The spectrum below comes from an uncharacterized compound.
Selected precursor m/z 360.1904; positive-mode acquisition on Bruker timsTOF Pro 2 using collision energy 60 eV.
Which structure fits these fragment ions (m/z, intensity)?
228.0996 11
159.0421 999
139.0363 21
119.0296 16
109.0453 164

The [M+H]+ assignment implies a neutral mass of 360.1904 - 1.0073 = 359.1831 Da.
Accurate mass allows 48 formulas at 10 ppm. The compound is C17H24F3N3O2 (+3.0 ppm, 6 rings plus double bonds).
Diagnostic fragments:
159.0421 C8H6F3+, loss of C9H19N3O2
109.0453 C7H6F+, loss of C10H19F2N3O2
Substructures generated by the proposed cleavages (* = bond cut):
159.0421 *Cc1ccc(C(F)(F)F)cc1
Our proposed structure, CCC(CO)NC(=O)NC1CCN(Cc2ccc(C(F)(F)F)cc2)C1, matches the formula C17H24F3N3O2.
